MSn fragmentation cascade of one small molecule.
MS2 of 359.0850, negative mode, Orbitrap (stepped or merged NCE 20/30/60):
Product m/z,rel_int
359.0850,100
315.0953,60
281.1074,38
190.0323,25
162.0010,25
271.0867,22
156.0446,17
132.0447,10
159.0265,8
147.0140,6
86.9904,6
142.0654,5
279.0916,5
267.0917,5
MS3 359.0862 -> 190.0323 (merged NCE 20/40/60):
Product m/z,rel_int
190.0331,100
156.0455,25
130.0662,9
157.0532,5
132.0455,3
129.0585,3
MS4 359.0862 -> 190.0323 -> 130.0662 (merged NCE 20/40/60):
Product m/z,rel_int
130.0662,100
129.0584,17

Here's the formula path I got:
C21H15N2O2S- -(C11H7NO)-> C10H8NOS- -(COS)-> C9H8N-
1. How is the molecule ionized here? [M-H]-
2. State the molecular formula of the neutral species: C21H16N2O2S
3. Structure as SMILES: CC1SC2(C(=O)Nc3ccccc32)N(c2ccc3ccccc3c2)C1=O
